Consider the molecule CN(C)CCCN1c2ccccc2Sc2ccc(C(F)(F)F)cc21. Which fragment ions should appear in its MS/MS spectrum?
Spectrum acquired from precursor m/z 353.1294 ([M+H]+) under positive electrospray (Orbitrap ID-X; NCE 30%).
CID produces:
major (over 30%): 86.0961 [C5H12N+]; 58.0649 [C3H8N+]. moderate (5 to 30%): 353.1297 [C18H20F3N2S+]. minor (up to 5%): 280.0403 [C14H9F3NS+].
